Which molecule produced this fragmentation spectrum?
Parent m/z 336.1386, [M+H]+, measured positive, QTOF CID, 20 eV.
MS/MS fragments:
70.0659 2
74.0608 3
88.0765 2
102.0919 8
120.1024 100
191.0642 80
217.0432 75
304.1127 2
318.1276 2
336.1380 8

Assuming [M+H]+, what neutral mass results? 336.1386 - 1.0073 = 335.1313 Da.
Of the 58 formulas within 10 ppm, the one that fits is C16H21N3O3S (+2.9 ppm, RDBE 8).
How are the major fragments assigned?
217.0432 C11H9N2OS+, loss of C5H13NO2
191.0642 C10H11N2S+, loss of C6H11NO3
120.1024 C5H14NO2+, loss of C11H8N2OS
102.0919 C5H12NO+, loss of C11H10N2O2S
74.0608 C3H8NO+, loss of C13H14N2O2S
Compound: 3-(1-hydroxy-4-methoxybutan-2-yl)-1-[5-(2-methylphenyl)-1,3-thiazol-2-yl]urea. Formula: C16H21N3O3S. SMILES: COCCC(CO)NC(=O)Nc1ncc(-c2ccccc2C)s1.
